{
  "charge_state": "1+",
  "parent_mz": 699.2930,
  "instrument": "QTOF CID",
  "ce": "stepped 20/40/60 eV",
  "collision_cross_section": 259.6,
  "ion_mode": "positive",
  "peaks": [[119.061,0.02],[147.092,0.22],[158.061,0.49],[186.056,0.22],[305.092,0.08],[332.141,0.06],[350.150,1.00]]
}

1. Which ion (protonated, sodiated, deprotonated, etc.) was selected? [2M+H]+
2. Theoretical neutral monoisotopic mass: 349.1426
3. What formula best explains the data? C20H19N3O3
4. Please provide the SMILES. CCNC(=O)c1cccc(NC(=O)c2ccc3cc(OC)ccc3n2)c1
